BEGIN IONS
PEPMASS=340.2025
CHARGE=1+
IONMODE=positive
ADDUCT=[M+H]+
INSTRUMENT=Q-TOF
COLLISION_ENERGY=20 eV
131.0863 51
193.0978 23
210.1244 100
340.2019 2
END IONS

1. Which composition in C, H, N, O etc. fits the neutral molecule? C20H25N3O2
2. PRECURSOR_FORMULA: C20H26N3O2+
3. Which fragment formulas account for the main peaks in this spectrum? 210.1244 C10H16N3O2+; 193.0978 C10H13N2O2+; 131.0863 C10H11+
4. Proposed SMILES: O=C(CCc1nnc(C2CCCC2)o1)NC1CCCc2ccccc21
5. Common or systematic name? 3-(5-cyclopentyl-1,3,4-oxadiazol-2-yl)-N-[(1R)-1,2,3,4-tetrahydronaphthalen-1-yl]propanamide
